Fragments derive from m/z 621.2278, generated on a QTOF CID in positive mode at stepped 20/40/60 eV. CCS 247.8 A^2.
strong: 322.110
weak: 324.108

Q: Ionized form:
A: [2M+Na]+
Q: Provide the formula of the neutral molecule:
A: C14H21NO4S
